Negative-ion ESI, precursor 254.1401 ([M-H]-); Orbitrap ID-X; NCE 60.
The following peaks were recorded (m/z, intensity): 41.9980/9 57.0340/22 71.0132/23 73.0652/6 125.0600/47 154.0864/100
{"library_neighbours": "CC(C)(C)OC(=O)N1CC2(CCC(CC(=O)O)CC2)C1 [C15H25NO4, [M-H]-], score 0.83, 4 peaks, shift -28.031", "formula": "C13H21NO4", "precursor_ion": "C13H20NO4-", "fragments": "73.0652 C4H9O-; 71.0132 C3H3O2-; 57.0340 C3H5O-; 41.9980 CNO-", "groups": "carboxylic acid; carbamate", "smiles": "CC(C)(C)OC(=O)N1CC(C2CC(C(=O)O)C2)C1"}
